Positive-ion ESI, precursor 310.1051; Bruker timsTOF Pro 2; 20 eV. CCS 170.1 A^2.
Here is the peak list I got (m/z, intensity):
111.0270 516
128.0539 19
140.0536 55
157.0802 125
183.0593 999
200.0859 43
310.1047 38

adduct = [M+H]+
formula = C14H19N3OS2
fragments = 200.0859 C8H14N3OS+; 183.0593 C8H11N2OS+; 157.0802 C7H13N2S+; 140.0536 C7H10NS+; 111.0270 C6H7S+
groups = urea; thiophene; thiazole
smiles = c1(CNC(=O)NCC(C)c2nc(C)cs2)ccc(C)s1
